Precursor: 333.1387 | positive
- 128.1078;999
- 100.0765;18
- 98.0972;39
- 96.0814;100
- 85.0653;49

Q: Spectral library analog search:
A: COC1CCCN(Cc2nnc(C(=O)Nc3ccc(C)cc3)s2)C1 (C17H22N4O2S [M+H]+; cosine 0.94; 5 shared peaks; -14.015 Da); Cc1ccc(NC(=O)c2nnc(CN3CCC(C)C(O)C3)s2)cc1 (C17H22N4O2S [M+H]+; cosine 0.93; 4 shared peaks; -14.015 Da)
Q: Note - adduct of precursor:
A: [M+H]+
Q: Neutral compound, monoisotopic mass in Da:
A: 332.1307
Q: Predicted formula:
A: C16H20N4O2S
Q: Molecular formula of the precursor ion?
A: C16H21N4O2S+
Q: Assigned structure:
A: COC1CCCN(Cc2nnc(C(=O)Nc3ccccc3)s2)C1
Q: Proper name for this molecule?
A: 5-[(3-methoxypiperidin-1-yl)methyl]-N-phenyl-1,3,4-thiadiazole-2-carboxamide
Q: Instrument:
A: Bruker timsTOF Pro 2
Q: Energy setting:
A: 40 eV
Q: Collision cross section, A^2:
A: 186.5
